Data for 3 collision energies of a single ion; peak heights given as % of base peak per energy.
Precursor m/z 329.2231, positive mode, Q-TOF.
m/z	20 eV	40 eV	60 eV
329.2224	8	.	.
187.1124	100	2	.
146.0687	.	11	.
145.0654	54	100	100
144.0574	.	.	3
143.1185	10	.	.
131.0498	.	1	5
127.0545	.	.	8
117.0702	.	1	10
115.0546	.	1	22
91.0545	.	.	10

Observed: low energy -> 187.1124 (C13H15O+) base peak; high energy -> 145.0654 (C10H9O+) base peak.
- Selected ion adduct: [M+H]+
- Which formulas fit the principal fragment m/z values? 187.1124 C13H15O+; 145.0654 C10H9O+; 143.1185 C7H15N2O+; 117.0702 C9H9+; 115.0546 C9H7+; 91.0545 C7H7+
- What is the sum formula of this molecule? C20H28N2O2
- Compound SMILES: CCCCc1oc2ccccc2c1CN1CCC(NC(C)=O)CC1
